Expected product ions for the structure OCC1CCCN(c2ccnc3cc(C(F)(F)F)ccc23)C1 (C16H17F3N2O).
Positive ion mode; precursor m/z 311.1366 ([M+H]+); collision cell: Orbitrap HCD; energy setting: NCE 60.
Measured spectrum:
311.1364:999 281.1261:45 279.1104:93 251.0789:42 239.0791:126 237.0633:39 225.0634:760 224.0561:32 213.0634:672 212.0558:88 211.0604:30 198.0524:347 156.0680:42 114.0912:31 96.0806:28 81.0697:88 79.0541:84 57.0334:42 55.0541:48 43.0178:44
